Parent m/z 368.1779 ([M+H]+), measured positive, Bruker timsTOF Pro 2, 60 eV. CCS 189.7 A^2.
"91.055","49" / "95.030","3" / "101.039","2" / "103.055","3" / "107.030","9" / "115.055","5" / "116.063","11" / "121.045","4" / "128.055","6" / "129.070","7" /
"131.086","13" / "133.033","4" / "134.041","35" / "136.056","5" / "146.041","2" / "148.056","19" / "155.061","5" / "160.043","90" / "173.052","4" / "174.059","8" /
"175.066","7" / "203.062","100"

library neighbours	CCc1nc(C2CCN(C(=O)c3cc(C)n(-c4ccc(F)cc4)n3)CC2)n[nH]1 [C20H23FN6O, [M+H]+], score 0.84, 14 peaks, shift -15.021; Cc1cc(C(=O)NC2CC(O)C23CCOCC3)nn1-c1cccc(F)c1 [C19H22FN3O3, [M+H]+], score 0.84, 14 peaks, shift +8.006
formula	C21H22FN3O2
precursor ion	C21H23FN3O2+
fragments	203.062 C11H8FN2O+, 160.043 C9H5FN2+, 91.055 C7H7+
smiles	Cc1cc(C(=O)NC(CCO)Cc2ccccc2)nn1-c1ccc(F)cc1
